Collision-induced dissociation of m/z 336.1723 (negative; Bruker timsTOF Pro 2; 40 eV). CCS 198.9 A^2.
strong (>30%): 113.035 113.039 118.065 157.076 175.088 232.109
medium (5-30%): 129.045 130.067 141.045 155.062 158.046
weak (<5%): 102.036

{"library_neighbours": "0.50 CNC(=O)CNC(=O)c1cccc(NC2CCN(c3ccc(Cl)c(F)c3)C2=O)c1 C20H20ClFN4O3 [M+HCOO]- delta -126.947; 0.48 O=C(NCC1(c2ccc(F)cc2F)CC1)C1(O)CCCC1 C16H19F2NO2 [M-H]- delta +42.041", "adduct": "[M-H]-", "formula": "C20H23N3O2", "precursor_ion": "C20H22N3O2-", "smiles": "CNC(=O)CNC(=O)c1cccc(NC2CC(c3ccccc3)C2)c1"}
